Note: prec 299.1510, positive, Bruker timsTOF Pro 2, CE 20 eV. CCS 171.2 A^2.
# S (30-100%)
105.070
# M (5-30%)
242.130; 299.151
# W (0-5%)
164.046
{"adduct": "[M+H]+", "candidate_formulas": "C9H18N10S (+0.2 ppm), C13H19FN4O3 (-1.3 ppm), C16H18N4O2 (+2.5 ppm), C16H26OS2 (+4.1 ppm); 29 CHNOPSFCl formulas within 10 ppm", "formula": "C16H18N4O2", "fragments": "242.130 C14H16N3O+, 164.046 C7H6N3O2+, 105.070 C8H9+", "groups": "amide; urea; benzene ring; pyridine", "smiles": "Cc1ccc(CN(C)C(=O)Nc2cccc(C(N)=O)n2)cc1", "name": "6-({methyl[(4-methylphenyl)methyl]carbamoyl}amino)pyridine-2-carboxamide"}
